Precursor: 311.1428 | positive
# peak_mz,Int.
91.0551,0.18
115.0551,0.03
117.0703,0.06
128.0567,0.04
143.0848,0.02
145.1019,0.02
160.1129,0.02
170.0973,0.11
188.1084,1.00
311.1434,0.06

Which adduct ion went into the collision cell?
[M+H]+
Neutral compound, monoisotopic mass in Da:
310.1351
Candidate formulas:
C15H22N2O3S (+1.3 ppm), C13H27O4PS (-4.0 ppm), C20H19FO2 (-4.5 ppm), C14H25Cl2FN2 (-7.6 ppm); 38 CHNOPSFCl formulas within 10 ppm
Assigned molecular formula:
C15H22N2O3S
Write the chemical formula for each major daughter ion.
188.1084 C12H14NO+, 170.0973 C12H12N+, 117.0703 C9H9+, 91.0551 C7H7+
Structure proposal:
CS(=O)(=O)CCNC(=O)N1CCCC1Cc1ccccc1
Instrument:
Bruker timsTOF Pro 2
CE:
stepped 20/40/60 eV
CCS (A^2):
165.1
